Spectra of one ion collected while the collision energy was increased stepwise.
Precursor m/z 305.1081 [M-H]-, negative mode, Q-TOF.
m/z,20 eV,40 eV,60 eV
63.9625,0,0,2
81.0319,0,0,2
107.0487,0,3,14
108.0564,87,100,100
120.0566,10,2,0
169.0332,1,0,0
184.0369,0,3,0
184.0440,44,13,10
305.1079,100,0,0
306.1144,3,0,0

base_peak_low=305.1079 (C14H17N4O2S-); base_peak_high=108.0564 (C5H6N3-)
Formula	C14H18N4O2S
Smiles	Cc1ccc(S(=O)(=O)N2CCCC2c2ncn[nH]2)c(C)c1
